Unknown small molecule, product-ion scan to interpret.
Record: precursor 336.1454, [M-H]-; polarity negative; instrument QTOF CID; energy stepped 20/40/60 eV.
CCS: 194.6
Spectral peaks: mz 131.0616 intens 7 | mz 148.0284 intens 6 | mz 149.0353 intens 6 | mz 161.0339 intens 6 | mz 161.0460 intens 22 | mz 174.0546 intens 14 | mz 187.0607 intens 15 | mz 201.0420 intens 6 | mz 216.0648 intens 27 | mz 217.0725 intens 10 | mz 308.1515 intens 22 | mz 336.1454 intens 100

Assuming [M-H]-, what neutral mass results? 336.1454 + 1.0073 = 337.1527 Da.
Note: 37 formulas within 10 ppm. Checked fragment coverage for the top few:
C17H23NO6 +0.4 ppm, 87%
C18H19N5O2 -3.6 ppm, 100%
C9H21FN9O2P -3.9 ppm, 100%
C11H24F4N3O2P -4.6 ppm, 91%
C15H20FN5O3 -6.9 ppm, 100%
Parsimony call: C18H19N5O2 (-3.6 ppm, RDBE 12) beats C15H20FN5O3, which covers the fragments equally but needs more heteroatom kinds.
Explaining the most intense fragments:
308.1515 C17H18N5O-, loss of carbon monoxide (CO)
217.0725 C10H9N4O2-, loss of C8H9N
216.0648 C10H8N4O2-, loss of C8H10N
201.0420 C9H5N4O2-, loss of C9H13N
187.0607 C9H7N4O-, loss of C9H11NO
161.0460 C7H5N4O-, loss of C11H13NO
131.0616 C8H7N2-, loss of C10H11N3O2
Which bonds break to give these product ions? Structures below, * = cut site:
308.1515 *C(CCCN(*)c1ccc(C)cc1)Nc1ncnc2onc(C)c12
217.0725 *CCC(Nc1ncnc2onc(C)c12)C(*)=O
216.0648 *CCC(Nc1ncnc2onc(C)c12)C(*)=O
201.0420 *CC(Nc1ncnc2onc(C)c12)C(*)=O
The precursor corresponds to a C18H19N5O2 species with structure Cc1ccc(N2CCCC(Nc3ncnc4onc(C)c34)C2=O)cc1.
